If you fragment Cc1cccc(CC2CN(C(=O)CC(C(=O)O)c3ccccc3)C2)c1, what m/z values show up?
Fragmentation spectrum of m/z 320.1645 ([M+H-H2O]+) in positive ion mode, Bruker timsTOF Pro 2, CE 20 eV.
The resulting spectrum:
+++ (>30%):
320.1642 [C21H22NO2+]	143.0855 [C11H11+]	145.1011 [C11H13+]
++ (5-30%):
131.0499 [C9H7O+]	105.0705 [C8H9+]	176.0711 [C10H10NO2+]	190.0864 [C11H12NO2+]
+ (<5%):
144.0943 [C11H12+]	162.1270 [C11H16N+]	172.0771 [C11H10NO+]
CCS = 173.7
